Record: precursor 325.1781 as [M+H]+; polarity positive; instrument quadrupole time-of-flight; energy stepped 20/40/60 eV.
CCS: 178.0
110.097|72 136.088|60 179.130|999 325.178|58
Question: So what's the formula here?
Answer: C17H20N6O
Question: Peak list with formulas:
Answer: 179.130 C9H15N4+; 136.088 C7H10N3+; 110.097 C7H12N+
Question: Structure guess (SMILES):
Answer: C1CCN(Cc2nc(-c3ccccc3)no2)CC1Cn1cncn1
